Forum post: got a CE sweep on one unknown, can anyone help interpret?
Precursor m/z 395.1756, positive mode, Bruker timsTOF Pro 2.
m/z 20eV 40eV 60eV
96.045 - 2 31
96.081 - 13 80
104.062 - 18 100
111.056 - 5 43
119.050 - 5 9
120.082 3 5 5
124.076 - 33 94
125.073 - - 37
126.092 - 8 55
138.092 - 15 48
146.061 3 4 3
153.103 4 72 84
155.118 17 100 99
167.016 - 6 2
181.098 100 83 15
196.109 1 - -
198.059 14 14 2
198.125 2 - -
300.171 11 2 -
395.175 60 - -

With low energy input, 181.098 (C9H13N2O2+) is the prominent product ion; with high energy input, 104.062 (C8H8+) is.
{"adduct": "[M+H]+", "fragments": "300.171 C17H22N3O2+, 198.059 C9H12NO2S+, 181.098 C9H13N2O2+, 155.118 C8H15N2O+, 153.103 C8H13N2O+, 138.092 C8H12NO+, 126.092 C7H12NO+, 124.076 C7H10NO+", "formula": "C18H26N4O4S", "smiles": "CNS(=O)(=O)Cc1ccc(CNC(=O)N2CCCC3C(=O)N(C)CC32)cc1"}
